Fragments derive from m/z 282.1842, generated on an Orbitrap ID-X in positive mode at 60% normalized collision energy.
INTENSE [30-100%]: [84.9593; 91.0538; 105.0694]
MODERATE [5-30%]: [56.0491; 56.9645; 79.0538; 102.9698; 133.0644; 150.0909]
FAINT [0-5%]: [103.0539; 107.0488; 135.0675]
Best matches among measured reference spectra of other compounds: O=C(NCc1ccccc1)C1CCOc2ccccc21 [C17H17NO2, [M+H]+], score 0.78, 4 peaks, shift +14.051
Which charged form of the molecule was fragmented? [M+H-H2O]+
Which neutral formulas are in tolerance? C14H25F4NO (+0.9 ppm), C9H23F2N7O2 (-2.1 ppm), C19H25NO2 (-3.5 ppm); 8 CHNOPSFCl formulas within 5 ppm
Proposed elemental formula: C19H25NO2
Fragment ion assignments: 133.0644 C9H9O+, 105.0694 C8H9+, 91.0538 C7H7+
Molecular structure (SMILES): CC(CCc1ccccc1)NC(C)C(O)c1ccc(O)cc1
Identified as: Lopac-N-153
